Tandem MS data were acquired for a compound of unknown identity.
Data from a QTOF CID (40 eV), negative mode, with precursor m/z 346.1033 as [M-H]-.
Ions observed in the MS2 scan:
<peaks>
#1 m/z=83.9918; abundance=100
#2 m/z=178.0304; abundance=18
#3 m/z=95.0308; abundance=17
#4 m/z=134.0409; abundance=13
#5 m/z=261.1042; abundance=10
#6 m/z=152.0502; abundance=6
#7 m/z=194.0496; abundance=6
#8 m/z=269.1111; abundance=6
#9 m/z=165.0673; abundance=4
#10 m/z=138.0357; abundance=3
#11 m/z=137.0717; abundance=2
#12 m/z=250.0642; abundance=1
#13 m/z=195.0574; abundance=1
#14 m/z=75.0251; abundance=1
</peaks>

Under [M-H]-, neutral M equals 346.1033 + 1.0073 = 347.1106 Da.
79 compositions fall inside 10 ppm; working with C17H18FN3O2S (+0.6 ppm; RDBE 10).
Subformula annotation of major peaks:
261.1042 C14H14FN2O2-, loss of C3H3NS
178.0304 C9H5FNO2-, loss of C8H12N2S
134.0409 C8H5FN-, loss of C9H12N2O2S
95.0308 C6H4F-, loss of C11H13N3O2S
83.9918 C3H2NS-, loss of C14H15FN2O2
Portions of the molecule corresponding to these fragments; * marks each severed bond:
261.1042 *C1(NC(=O)CNC(=O)c2cccc(F)c2)CCCC1
178.0304 *C(=O)CNC(=O)c1cccc(F)c1
95.0308 *c1cccc(F)c1
83.9918 *c1nccs1
Formula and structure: C17H18FN3O2S; O=C(CNC(=O)c1cccc(F)c1)NC1(c2nccs2)CCCC1
Positional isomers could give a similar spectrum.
